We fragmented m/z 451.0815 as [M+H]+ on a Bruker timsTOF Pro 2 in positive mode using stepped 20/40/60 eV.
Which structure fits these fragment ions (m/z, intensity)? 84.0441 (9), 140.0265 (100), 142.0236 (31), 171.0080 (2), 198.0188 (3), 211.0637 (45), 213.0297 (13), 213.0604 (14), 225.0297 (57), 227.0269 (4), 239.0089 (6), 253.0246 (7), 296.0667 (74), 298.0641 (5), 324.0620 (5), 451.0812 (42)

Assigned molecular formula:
C20H17ClF2N4O2S
Which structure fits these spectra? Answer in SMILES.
CN(CC(=O)Nc1nc(-c2ccc(F)c(F)c2)cs1)CC(=O)Nc1ccccc1Cl
